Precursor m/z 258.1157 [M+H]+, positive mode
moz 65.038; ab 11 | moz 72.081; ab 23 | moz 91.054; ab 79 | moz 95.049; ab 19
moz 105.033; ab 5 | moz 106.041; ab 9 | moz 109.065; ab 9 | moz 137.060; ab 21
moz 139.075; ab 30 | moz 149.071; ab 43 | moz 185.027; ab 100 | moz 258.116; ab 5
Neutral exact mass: 257.1086
Write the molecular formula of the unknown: C12H19NO3S
What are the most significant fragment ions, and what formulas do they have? 185.027 C8H9O3S+; 109.065 C7H9O+; 106.041 C7H6O+; 91.054 C7H7+; 72.081 C4H10N+
Structure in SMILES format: CCN(CC)S(=O)(=O)c1ccc(OC)c(C)c1
Which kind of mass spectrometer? Orbitrap ID-X
CE: NCE 20/30/60 merged
